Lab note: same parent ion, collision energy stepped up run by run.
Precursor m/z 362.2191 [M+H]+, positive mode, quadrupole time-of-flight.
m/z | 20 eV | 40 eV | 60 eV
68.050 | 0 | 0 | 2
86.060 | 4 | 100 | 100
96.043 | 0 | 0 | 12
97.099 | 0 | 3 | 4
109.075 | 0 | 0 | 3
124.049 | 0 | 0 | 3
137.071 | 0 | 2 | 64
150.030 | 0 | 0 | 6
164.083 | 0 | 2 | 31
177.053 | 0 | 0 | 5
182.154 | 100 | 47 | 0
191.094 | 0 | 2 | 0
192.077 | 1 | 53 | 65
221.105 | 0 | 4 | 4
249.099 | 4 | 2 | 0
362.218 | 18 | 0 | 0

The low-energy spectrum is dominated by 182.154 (C11H20NO+), the high-energy spectrum by 86.060 (C4H8NO+).
Which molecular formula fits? C18H27N5O3
Structural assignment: Cn1c(=O)c2c(ncn2CCCC(=O)NC2CCCCCC2)n(C)c1=O
